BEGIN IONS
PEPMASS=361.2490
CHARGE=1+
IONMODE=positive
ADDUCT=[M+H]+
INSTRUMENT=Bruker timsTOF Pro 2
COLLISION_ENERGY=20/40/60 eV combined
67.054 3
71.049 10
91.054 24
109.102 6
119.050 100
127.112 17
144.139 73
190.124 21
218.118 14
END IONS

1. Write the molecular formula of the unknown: C21H32N2O3
2. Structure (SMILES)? Cc1ccc(C(=O)NC(C(=O)NC(C)CCC2CCCO2)C(C)C)cc1
